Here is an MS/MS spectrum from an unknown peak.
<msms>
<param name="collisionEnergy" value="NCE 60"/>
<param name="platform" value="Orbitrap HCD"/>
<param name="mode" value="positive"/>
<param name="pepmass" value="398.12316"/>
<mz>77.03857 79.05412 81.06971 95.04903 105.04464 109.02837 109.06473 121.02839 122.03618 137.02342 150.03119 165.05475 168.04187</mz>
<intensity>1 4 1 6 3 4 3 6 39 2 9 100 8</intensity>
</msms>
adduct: [M+H]+
neutral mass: 397.1162
precursor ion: C21H20NO7+
fragments: 165.05475 C9H9O3+; 150.03119 C8H6O3+; 122.03618 C7H6O2+
formula: C21H19NO7
rdbe: 13
groups: ester, methoxy, benzene ring
smiles: COc1cccc(C(=O)OCc2cc(-c3ccc4c(c3)OCCO4)on2)c1OC
